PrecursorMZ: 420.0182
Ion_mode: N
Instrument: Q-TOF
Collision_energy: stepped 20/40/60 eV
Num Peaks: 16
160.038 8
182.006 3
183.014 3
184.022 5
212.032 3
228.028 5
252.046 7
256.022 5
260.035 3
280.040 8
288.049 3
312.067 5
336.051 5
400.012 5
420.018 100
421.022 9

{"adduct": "[M-H]-", "formula": "C16H11F4NO6S", "smiles": "COC(=O)c1ccc(F)cc1S(=O)(=O)Nc1ccc(C(=O)O)c(C(F)(F)F)c1"}
